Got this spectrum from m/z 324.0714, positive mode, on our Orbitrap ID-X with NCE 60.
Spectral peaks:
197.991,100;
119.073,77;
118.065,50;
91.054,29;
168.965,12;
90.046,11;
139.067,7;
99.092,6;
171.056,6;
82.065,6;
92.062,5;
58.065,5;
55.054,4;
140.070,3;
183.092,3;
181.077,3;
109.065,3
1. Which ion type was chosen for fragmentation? [M+H]+
2. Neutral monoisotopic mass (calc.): 323.0633
3. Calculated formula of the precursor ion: C14H19BrN3O+
4. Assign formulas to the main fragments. 197.991 C8H9BrN+, 171.056 C10H7N2O+, 168.965 C7H6Br+, 119.073 C8H9N+, 118.065 C8H8N+, 99.092 C5H11N2+, 91.054 C7H7+, 90.046 C7H6+
5. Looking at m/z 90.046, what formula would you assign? C7H6+
6. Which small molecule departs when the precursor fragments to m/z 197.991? C6H10N2O
7. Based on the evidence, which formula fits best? C14H18BrN3O
8. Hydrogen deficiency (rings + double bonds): 7
9. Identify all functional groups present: aniline nitrogen, benzene ring, aryl bromide
10. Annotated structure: c1c(NCc2nc(CC(C)C)no2)ccc(C)c1Br
